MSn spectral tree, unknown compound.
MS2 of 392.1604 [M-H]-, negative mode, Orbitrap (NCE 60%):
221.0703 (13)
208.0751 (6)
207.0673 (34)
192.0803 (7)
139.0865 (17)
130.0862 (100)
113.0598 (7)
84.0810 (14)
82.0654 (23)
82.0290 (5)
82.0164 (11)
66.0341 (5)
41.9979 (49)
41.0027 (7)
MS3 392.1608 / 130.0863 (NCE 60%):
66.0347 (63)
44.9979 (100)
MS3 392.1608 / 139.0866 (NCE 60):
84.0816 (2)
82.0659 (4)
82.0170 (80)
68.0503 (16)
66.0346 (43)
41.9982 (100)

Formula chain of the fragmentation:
C22H22N3O4-, minus C16H10N2O2 gives C6H12NO2-
Anyone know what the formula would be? C22H23N3O4
Report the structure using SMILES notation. c1(-c2cccc3ccccc23)ccc(=O)n(CC(=O)NC(CC(C)C)C(=O)O)n1
